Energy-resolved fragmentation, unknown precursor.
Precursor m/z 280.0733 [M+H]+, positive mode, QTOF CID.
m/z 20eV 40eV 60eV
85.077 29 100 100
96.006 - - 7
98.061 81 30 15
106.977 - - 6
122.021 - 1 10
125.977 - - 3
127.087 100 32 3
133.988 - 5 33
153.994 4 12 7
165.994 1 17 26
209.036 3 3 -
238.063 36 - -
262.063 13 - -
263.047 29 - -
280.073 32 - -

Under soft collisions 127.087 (C6H11N2O+) leads; under hard collisions 85.077 (C4H9N2+) leads.
FRAGMENTS: 263.047 C10H10F3N2OS+, 262.063 C10H11F3N3S+, 238.063 C8H11F3N3S+, 165.994 C5H3F3NS+, 153.994 C4H3F3NS+, 127.087 C6H11N2O+, 98.061 C5H8NO+, 85.077 C4H9N2+
FORMULA: C10H12F3N3OS
SMILES: O=C1CCN(Cc2nc(C(F)(F)F)cs2)CCN1
NAME: 1-{[4-(trifluoromethyl)-1,3-thiazol-2-yl]methyl}-1,4-diazepan-5-one
